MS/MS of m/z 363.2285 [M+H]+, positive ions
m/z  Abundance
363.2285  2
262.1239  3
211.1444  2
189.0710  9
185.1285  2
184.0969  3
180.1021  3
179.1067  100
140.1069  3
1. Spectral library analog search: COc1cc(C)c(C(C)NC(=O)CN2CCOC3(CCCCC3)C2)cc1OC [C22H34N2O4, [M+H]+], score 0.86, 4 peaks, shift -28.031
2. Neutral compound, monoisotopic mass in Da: 362.2206
3. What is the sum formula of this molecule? C20H30N2O4
4. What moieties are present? amide, methoxy, tertiary amine, benzene ring, morpholine
5. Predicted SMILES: COc1cc(C)c(C(C)NC(=O)CN2CCOC3(CCC3)C2)cc1OC
6. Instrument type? Orbitrap ID-X
7. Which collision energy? NCE 20%
